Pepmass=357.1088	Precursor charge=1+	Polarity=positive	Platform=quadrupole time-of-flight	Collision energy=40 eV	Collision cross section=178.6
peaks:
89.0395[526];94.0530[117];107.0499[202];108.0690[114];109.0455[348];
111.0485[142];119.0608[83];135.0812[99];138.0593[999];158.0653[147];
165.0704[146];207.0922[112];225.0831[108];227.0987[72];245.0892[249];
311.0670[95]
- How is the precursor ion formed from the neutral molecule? [M+H]+
- What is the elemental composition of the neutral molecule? C16H18F2N2O3S
- Give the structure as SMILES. CCOCc1cccc(S(=O)(=O)Nc2cccc(C(C)(F)F)n2)c1
